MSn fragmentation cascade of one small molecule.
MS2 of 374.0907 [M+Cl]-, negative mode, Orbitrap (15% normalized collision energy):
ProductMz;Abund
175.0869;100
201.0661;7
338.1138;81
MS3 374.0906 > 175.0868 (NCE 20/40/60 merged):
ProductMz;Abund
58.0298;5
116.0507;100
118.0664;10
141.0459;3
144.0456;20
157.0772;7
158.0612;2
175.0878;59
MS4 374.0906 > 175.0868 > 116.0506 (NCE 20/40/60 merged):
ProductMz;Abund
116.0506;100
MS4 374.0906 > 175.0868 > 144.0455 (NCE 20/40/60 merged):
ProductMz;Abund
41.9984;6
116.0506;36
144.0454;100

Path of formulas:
C18H17ClN3O4- -(C8H6ClNO3)-> C10H11N2O- -(C2H5NO)-> C8H6N-
C18H17ClN3O4- -(C8H6ClNO3)-> C10H11N2O- -(CH5N)-> C9H6NO-
Q: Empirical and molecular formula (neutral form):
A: C18H17N3O4
Q: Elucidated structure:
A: c1ccc2c(c1)CC(C(=O)NC)N2C(=O)Nc1ccc2c(c1)OCO2
